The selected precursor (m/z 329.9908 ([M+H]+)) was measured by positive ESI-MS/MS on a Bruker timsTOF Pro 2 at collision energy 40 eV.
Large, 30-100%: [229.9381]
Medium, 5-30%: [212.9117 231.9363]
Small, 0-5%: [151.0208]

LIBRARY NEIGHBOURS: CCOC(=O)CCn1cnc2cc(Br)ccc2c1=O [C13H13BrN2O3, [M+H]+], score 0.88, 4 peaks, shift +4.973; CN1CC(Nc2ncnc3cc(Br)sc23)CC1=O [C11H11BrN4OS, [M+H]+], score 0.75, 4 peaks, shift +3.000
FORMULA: C11H12BrN3O2S
FRAGMENTS: 229.9381 C6H5BrN3S+; 212.9117 C6H2BrN2S+
SMILES: OC1CC(Nc2ncc3scc(Br)c3n2)CC1O
